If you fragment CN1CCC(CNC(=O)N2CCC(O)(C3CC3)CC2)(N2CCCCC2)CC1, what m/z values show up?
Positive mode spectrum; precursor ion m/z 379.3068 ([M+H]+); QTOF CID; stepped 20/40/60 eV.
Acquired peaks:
379.308 100 C21H39N4O2+
294.219 70 C16H28N3O2+
153.103 50 C8H13N2O+
233.166 17 C14H21N2O+
238.193 10 C13H24N3O+
276.208 7 C16H26N3O+
107.086 7 C8H11+
110.097 7 C7H12N+
124.113 6 C8H14N+
79.055 6 C6H7+
150.092 5 C9H12NO+
126.056 5 C6H8NO2+
82.066 4 C5H8N+
108.082 4 C7H10N+
91.055 3 C7H7+
95.086 3 C7H11+
251.176 2 C14H23N2O2+
